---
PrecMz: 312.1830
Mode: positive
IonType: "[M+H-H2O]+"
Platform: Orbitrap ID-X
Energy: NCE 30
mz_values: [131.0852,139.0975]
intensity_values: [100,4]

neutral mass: 329.1852
formula: C17H23N5O2
fragments: 139.0975 C6H11N4+, 131.0852 C10H11+
smiles: Cc1nc2n(n1)CCN(C(=O)NCc1ccc(C(C)(C)O)cc1)C2
